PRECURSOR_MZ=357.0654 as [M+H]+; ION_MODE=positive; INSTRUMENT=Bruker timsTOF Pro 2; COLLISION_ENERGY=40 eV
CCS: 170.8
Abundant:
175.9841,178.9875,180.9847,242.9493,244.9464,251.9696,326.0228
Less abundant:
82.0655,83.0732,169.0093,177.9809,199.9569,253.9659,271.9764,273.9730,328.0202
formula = C13H16ClF3N2O2S
smiles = CNC1CCCN(S(=O)(=O)c2ccc(Cl)cc2C(F)(F)F)C1
name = 1-[4-chloro-2-(trifluoromethyl)benzenesulfonyl]-N-methylpiperidin-3-amine
